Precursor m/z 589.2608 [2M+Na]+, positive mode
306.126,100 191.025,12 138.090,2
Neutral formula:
C13H21N3O2S
Proposed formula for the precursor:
C26H42N6NaO4S2+
Fragment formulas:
191.025 C7H8N2NaOS+
Structure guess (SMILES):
Cc1nc(C(C)NC(=O)N2CCC(CO)CC2)cs1
MS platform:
Bruker timsTOF Pro 2
CE:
60 eV
CCS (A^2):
238.1
